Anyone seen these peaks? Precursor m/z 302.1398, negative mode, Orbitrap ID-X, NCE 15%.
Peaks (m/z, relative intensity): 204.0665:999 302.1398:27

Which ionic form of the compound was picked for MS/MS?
[M-H]-
Q: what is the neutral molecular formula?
C17H21NO4
Annotate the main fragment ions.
204.0665 C11H10NO3-
Best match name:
N-(4-methoxyphenyl)-2-oxo-1-oxaspiro[4.5]decane-4-carboxamide
What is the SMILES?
COc1ccc(NC(=O)C2CC(=O)OC23CCCCC3)cc1
